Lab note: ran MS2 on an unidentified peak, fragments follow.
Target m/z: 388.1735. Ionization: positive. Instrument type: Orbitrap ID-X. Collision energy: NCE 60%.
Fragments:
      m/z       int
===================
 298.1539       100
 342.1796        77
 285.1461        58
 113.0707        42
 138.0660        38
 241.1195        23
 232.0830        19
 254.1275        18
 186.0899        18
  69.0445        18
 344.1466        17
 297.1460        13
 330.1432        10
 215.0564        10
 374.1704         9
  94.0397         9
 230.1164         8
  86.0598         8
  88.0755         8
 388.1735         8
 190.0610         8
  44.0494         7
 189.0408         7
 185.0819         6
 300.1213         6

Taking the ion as [M+H]+, the neutral mass is 388.1735 - 1.0073 = 387.1662 Da.
Only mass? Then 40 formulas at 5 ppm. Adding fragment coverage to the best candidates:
C17H21N7O4 +1.9 ppm, 100%
C13H26FN3O9 +2.4 ppm, 90%
C13H25F3N5O3P +3.9 ppm, 94%
Fragment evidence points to C17H21N7O4; deviation +1.9 ppm, 11 rings plus double bonds.
Can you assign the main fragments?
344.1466 C15H18N7O3+, loss of C2H4O
342.1796 C17H22N6O2+, loss of a nitro radical (NO2)
285.1461 C14H17N6O+, loss of C3H5NO3
241.1195 C12H13N6+, loss of C5H9NO4
232.0830 C10H10N5O2+, loss of C7H12N2O2
Fragment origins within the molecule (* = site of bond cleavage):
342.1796 *c1ccc(Nc2nc(N3CCOCC3)nc(N3CCOCC3)n2)cc1
Structure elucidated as O=[N+]([O-])c1ccc(Nc2nc(N3CCOCC3)nc(N3CCOCC3)n2)cc1; its formula is C17H21N7O4.
